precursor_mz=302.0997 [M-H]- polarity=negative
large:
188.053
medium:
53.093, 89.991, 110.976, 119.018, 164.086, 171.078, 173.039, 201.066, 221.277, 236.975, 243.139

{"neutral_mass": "303.1082", "candidate_formulas": "C13H22NO3PS (+3.9 ppm), C14H16F3NO3 (-4.1 ppm), C10H20F2NO5P (+7.5 ppm); 45 CHNOPSFCl formulas within 10 ppm", "formula": "C14H16F3NO3", "precursor_ion": "C14H15F3NO3-", "rdbe": "6", "smiles": "CN(Cc1cccc(C(F)(F)F)c1)C(=O)C(C)(C)C(=O)O", "name": "2,2-dimethyl-2-[methyl({[3-(trifluoromethyl)phenyl]methyl})carbamoyl]acetic acid", "instrument": "Bruker timsTOF Pro 2", "collision_energy": "60 eV", "ccs": "255.0"}
